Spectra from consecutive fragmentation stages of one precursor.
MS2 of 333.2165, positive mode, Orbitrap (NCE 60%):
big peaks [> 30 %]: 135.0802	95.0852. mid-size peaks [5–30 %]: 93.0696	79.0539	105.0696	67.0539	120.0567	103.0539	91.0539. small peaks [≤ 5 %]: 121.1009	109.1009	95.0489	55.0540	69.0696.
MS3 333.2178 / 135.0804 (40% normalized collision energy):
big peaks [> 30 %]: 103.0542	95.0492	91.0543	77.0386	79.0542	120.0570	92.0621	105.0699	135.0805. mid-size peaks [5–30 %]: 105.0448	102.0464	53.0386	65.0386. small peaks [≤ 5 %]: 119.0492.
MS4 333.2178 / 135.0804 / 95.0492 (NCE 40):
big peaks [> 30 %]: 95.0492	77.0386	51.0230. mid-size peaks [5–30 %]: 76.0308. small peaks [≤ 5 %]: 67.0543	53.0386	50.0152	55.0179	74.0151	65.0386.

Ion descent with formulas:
C19H29N2O3+, minus C10H18N2O2 gives C9H11O+, minus C3H4 gives C6H7O+
Adduct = [M+H]+
Formula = C19H28N2O3
Smiles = COc1cc(CNC(=O)NC2CCCC23CCOCC3)ccc1C
